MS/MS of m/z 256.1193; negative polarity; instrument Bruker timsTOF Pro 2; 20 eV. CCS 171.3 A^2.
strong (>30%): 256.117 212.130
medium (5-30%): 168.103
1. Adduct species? [M-H]-
2. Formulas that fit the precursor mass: C8H15F4N5 (+0.8 ppm), C12H19NO5 (+1.0 ppm), C13H20FNOS (+6.3 ppm); 9 CHNOPSFCl formulas within 10 ppm
3. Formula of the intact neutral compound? C12H19NO5
4. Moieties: carboxylic acid; amide; piperidine
5. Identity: 2-[1-(1,4-dioxane-2-carbonyl)piperidin-2-yl]acetic acid
6. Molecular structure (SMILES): O=C(O)CC1CCCCN1C(=O)C1COCCO1
